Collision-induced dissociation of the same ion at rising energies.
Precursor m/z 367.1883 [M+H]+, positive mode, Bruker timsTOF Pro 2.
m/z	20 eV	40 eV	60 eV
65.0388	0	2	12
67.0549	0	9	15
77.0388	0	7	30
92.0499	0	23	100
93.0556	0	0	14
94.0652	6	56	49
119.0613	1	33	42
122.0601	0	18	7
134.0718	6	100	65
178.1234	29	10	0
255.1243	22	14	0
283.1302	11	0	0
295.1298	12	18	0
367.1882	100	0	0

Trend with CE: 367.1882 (C19H23N6O2+) dominant early, 92.0499 (C6H6N+) dominant late.
- Determine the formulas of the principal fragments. 295.1298 C15H15N6O+, 283.1302 C14H15N6O+, 134.0718 C7H8N3+, 119.0613 C7H7N2+, 94.0652 C6H8N+, 92.0499 C6H6N+, 77.0388 C6H5+, 67.0549 C5H7+
- Top-ranked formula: C19H22N6O2
- What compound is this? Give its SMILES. Cc1ccnc(-c2noc(C3CCc4nnn(C5CCOCC5)c4C3)n2)c1
